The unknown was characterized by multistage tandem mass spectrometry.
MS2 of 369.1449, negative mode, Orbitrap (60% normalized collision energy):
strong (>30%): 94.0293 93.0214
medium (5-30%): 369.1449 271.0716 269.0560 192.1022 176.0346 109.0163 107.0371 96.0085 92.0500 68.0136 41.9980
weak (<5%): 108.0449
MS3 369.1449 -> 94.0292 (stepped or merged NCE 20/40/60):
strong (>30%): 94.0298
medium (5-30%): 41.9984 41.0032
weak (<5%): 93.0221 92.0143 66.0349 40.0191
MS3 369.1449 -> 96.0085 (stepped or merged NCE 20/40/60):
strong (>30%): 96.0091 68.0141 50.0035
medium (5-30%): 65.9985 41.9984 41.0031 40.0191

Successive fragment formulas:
C20H21N2O5- -(C15H17NO4)-> C5H4NO-
ADDUCT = [M-H]-
FORMULA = C20H22N2O5
SMILES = COC(=O)c1ccc(NC(=O)c2ccnc(OCC3CCOCC3)c2)cc1
